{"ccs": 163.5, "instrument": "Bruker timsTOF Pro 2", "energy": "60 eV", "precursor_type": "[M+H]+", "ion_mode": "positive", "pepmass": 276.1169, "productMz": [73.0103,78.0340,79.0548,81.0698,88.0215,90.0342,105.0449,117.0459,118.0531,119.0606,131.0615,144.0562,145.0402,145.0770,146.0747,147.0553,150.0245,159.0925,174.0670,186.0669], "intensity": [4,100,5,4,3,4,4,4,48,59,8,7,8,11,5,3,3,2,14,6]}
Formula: C14H17N3OS
Rdbe: 8
Groups: amide, thioether, pyridine, imidazole
Smiles: CC1CN(C(=O)c2cnc3ccccn23)CC(C)S1
